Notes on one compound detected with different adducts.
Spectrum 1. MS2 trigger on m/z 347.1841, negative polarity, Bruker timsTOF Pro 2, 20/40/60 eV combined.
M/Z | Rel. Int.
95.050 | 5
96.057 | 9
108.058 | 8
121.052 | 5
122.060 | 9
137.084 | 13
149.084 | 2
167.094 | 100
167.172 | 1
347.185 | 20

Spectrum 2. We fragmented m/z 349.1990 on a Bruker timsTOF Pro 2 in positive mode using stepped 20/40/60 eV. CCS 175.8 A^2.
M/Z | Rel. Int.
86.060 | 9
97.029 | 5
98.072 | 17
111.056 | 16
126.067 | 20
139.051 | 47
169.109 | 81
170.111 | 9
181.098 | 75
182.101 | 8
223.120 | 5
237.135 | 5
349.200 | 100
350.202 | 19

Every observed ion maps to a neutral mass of 348.1914 from 347.1841 as [M-H]-, 348.1917 from 349.1990 as [M+H]+.
Formula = C16H24N6O3
Fragments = from the [M+H]+ precursor, 181.098 C9H13N2O2+; 169.109 C7H13N4O+; 139.051 C6H7N2O2+; 126.067 C5H8N3O+; 98.072 C4H8N3+
Smiles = Cc1n[nH]c(C2CN(C(=O)CCCc3nc(C(C)C)no3)CCO2)n1
